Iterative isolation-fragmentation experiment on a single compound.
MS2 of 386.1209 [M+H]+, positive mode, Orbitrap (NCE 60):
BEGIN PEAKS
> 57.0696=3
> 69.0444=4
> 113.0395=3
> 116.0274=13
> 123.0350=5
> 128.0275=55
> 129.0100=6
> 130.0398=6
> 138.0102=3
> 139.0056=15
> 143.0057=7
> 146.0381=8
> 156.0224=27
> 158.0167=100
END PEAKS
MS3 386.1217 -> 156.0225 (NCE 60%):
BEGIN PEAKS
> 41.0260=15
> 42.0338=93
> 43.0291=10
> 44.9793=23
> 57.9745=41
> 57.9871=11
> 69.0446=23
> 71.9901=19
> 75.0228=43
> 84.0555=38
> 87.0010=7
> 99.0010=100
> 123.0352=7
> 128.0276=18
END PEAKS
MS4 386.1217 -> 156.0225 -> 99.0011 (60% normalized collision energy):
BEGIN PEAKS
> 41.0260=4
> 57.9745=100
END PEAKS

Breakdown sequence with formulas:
C16H22ClFN5OS+ -(C11H16ClFN2)-> C5H6N3OS+ -(C2H3NO)-> C3H3N2S+
So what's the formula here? C16H21ClFN5OS. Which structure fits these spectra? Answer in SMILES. Cc1nnc(SCC(=O)NC(C)(C)C)n1NCc1c(F)cccc1Cl.
